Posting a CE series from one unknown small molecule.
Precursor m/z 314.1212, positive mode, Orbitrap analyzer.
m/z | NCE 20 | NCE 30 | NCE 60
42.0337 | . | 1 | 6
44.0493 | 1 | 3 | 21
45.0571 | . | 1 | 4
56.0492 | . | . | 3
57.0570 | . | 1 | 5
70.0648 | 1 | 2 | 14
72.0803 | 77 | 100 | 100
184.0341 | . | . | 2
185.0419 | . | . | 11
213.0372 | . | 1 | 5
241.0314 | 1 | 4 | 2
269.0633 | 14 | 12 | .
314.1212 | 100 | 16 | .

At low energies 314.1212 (C18H20NO2S+) dominates the spectrum; 72.0803 (C4H10N+) does so at high energies.
Question: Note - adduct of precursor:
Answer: [M+H]+
Question: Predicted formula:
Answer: C18H19NO2S
Question: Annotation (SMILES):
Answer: CN(C)CCOc1ccc2c(c1)Sc1ccccc1CC2=O
